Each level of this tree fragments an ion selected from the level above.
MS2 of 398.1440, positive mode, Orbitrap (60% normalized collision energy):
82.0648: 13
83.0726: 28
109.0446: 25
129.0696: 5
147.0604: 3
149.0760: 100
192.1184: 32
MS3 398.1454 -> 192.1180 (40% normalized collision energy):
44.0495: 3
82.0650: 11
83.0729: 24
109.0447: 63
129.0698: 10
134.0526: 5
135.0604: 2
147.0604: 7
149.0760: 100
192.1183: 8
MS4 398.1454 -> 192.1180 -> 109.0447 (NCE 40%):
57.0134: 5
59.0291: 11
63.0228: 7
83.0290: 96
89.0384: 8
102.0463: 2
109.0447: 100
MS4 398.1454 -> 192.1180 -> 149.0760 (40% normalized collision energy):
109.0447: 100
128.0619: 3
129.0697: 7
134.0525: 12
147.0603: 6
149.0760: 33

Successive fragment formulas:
C20H21FN5OS+ -(C8H6N4OS)-> C12H15FN+ -(C5H9N)-> C7H6F+
C20H21FN5OS+ -(C8H6N4OS)-> C12H15FN+ -(C2H5N)-> C10H10F+
{"adduct": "[M+H]+", "formula": "C20H20FN5OS", "smiles": "C(c1nnc2n(C)c(=O)c3sccc3n12)N1CCC(Cc2ccc(F)cc2)C1"}
